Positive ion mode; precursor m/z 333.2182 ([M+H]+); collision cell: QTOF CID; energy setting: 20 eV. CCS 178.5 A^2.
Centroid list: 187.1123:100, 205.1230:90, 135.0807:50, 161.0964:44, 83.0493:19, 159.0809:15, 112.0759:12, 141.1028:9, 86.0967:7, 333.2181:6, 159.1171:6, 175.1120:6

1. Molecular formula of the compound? C19H28N2O3
2. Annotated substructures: urea; benzene ring
3. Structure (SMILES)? Cc1ccc(CNC(=O)N(C)C2CCC2)c(OCC2CCOC2)c1
4. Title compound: 3-cyclobutyl-3-methyl-1-({4-methyl-2-[(oxolan-3-yl)methoxy]phenyl}methyl)urea
